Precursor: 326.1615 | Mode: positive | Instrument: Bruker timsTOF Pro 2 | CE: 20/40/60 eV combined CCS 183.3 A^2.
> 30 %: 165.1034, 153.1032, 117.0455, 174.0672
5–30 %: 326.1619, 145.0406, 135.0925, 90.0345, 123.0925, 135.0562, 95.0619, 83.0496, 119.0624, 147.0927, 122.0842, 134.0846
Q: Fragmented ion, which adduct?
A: [M+H]+
Q: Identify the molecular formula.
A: C17H19N5O2
Q: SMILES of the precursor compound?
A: Cc1nc(C(=O)NCC2CCOC2c2ccnn2C)ccc1C#N
